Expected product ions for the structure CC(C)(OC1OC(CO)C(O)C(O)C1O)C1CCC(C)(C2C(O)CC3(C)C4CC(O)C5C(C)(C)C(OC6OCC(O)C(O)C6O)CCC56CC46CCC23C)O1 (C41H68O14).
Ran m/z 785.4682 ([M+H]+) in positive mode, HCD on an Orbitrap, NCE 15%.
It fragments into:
30-100%	143.106, 437.341
5-30%	125.096, 305.159, 419.331, 455.352, 473.362
0-5%	141.127
